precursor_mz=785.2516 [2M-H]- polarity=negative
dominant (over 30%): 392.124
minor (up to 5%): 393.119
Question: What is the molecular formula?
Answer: C19H18F3N3O3
Question: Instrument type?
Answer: Bruker timsTOF Pro 2
Question: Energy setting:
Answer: 20 eV
Question: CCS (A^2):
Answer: 292.5
